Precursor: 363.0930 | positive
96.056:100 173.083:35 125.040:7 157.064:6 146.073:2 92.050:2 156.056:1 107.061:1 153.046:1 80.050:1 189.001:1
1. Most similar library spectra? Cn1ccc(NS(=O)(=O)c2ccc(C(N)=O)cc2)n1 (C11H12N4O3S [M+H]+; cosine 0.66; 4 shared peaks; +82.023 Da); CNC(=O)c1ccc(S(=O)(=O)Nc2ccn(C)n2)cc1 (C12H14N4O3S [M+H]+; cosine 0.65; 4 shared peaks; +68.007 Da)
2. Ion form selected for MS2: [M+H]+
3. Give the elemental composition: C16H15FN4O3S
4. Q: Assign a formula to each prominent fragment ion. 125.040 C7H6FO+, 96.056 C4H6N3+
5. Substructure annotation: methoxy, sulfonamide, benzene ring, pyridine, pyrazole, aryl fluoride
6. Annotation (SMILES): COc1cc(S(=O)(=O)Nc2ccnn2Cc2ccccn2)ccc1F
7. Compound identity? 4-fluoro-3-methoxy-N-{1-[(pyridin-2-yl)methyl]-1H-pyrazol-5-yl}benzene-1-sulfonamide
8. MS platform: Bruker timsTOF Pro 2
9. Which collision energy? 40 eV
10. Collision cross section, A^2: 177.9
